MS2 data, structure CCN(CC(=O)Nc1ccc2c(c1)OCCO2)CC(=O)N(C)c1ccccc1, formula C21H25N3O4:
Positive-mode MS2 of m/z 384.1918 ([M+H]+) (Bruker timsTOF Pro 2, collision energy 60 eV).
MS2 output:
Ion m/z|Relative
164.071|100
148.077|3
136.052|10
136.040|3
120.081|97
108.045|5
105.058|2
91.054|4
77.039|4
